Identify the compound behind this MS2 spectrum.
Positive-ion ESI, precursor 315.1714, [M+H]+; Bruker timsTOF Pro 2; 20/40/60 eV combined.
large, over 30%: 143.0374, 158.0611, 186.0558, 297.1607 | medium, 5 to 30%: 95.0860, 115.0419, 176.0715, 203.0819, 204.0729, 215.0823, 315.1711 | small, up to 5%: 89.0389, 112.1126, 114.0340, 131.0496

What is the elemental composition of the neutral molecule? C18H22N2O3
Compound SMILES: COc1nc(C(=O)NCC2CCCCC2O)cc2ccccc12
